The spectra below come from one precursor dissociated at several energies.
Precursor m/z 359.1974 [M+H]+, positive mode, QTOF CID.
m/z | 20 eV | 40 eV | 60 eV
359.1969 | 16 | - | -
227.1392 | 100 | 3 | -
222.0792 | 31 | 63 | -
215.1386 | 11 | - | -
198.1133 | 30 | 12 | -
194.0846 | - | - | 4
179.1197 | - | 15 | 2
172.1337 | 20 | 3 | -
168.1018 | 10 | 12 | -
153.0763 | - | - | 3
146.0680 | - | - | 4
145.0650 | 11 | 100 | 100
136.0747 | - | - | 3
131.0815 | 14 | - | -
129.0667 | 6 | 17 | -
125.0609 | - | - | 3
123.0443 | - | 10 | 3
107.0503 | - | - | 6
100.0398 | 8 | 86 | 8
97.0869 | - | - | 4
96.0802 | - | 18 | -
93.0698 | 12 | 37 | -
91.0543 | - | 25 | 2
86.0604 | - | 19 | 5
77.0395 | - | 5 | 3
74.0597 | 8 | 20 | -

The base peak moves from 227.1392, C11H19N2O3+, at the lowest energy to 145.0650, C10H9O+, at the highest.
Peak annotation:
227.1392 C11H19N2O3+, 222.0792 C14H10N2O+, 215.1386 C10H19N2O3+, 198.1133 C10H16NO3+, 179.1197 C10H15N2O+, 172.1337 C9H18NO2+, 168.1018 C9H14NO2+, 145.0650 C10H9O+
Proposed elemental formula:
C20H26N2O4
Resolved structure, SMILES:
Cc1oc2ccccc2c1CNC(=O)N1CCOC2(CCOCC2)CC1
